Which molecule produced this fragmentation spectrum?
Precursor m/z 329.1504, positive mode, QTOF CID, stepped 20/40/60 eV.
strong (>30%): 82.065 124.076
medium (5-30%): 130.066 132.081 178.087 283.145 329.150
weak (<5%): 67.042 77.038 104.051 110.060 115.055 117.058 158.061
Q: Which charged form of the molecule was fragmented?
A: [M+H]+
Q: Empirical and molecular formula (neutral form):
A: C18H20N2O4
Q: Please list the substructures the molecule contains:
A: carboxylic acid; amide; benzene ring
Q: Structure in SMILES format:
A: Cc1noc(C)c1C(C)C(=O)N1CCC(C(=O)O)c2ccccc21
